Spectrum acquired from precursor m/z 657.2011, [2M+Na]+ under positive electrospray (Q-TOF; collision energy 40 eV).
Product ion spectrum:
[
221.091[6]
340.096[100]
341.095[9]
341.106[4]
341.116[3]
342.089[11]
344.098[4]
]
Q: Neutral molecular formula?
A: C12H19N3O5S
Q: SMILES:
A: CNS(=O)(=O)c1ccc(C(=O)NC(C)C(OC)OC)cn1
Q: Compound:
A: N-(1,1-dimethoxypropan-2-yl)-6-(methylsulfamoyl)pyridine-3-carboxamide
